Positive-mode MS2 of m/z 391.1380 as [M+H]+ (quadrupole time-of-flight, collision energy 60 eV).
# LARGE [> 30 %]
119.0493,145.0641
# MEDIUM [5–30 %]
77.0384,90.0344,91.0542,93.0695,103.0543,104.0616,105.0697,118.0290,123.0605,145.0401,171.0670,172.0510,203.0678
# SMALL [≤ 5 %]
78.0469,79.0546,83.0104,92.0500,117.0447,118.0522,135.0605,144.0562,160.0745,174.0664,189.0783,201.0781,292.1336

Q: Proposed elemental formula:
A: C19H17F3N4O2
Q: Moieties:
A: amide; benzene ring; trifluoromethyl
Q: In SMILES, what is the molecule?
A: O=C(NCc1ccc(COCC(F)(F)F)cc1)c1ccc(-n2cncn2)cc1
